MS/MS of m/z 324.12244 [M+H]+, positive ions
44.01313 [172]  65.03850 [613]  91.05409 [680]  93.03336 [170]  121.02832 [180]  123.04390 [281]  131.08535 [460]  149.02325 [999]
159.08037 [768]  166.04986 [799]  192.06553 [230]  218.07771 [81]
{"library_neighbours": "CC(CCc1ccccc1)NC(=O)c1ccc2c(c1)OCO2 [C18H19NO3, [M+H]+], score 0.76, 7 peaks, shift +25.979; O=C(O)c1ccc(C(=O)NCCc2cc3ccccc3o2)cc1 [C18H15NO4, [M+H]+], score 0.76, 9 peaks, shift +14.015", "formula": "C19H17NO4", "fragments": "192.06553 C10H10NO3+, 166.04986 C8H8NO3+, 159.08037 C11H11O+, 149.02325 C8H5O3+, 131.08535 C10H11+, 123.04390 C7H7O2+, 91.05409 C7H7+, 65.03850 C5H5+", "smiles": "CC(Cc1cc2ccccc2o1)NC(=O)c1ccc2c(c1)OCO2", "instrument": "Orbitrap ID-X, MSn scans merged into one pseudo-MS2", "collision_energy": "stepped or merged NCE 20/30/40/60"}
